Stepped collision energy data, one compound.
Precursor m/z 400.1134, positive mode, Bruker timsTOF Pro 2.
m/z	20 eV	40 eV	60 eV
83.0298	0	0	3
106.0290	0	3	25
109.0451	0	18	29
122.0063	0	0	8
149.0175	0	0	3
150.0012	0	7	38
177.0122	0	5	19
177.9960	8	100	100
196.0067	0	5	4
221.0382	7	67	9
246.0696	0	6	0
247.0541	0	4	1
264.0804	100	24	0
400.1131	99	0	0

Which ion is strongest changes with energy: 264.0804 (C12H14N3O2S+) at the low end, 177.9960 (C8H4NO2S+) at the high end.
Adduct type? [M+H]+. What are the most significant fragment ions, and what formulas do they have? 264.0804 C12H14N3O2S+, 221.0382 C10H9N2O2S+, 177.9960 C8H4NO2S+, 177.0122 C8H5N2OS+, 150.0012 C7H4NOS+, 109.0451 C7H6F+, 106.0290 C6H4NO+. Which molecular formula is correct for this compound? C20H18FN3O3S. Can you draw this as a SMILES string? O=C(Cc1ccccc1F)N1CCN(C(=O)c2csc(-c3ccoc3)n2)CC1.
